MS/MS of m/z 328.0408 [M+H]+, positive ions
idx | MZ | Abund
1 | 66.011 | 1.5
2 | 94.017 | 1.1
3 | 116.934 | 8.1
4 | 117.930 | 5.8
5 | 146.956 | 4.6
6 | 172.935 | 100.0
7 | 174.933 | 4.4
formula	C11H14BrN5O2
precursor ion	C11H15BrN5O2+
fragments	172.935 C4H2BrN2O+; 146.956 C3H4BrN2+
smiles	CCn1ncc(Br)c1C(=O)NC(C)c1noc(C)n1
instrument	Bruker timsTOF Pro 2
collision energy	60 eV
ccs	167.4
